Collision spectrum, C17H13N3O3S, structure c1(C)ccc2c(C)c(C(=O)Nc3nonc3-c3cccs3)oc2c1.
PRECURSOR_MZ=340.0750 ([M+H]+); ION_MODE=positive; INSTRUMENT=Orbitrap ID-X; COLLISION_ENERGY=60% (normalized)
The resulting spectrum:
above 30% of base peak: 117.0696 [C9H9+]	173.0597 [C11H9O2+]
5-30%: 91.0539	110.9896	115.0539 [C9H7+]	119.0852 [C9H11+]	172.0756 [C11H10NO+]
below 5%: 108.9979	110.0056	111.9974	129.0696 [C10H9+]	145.0647 [C10H9O+]
